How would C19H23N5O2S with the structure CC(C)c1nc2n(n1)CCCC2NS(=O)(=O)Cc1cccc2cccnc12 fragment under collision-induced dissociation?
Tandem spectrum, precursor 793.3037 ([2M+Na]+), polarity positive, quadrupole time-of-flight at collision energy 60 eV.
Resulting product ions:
**> 30 %** 408.146 [C19H23N5NaO2S+] / 249.079 [C9H14N4NaOS+]
**5–30 %** 182.058 / 142.066
**≤ 5 %** 250.076
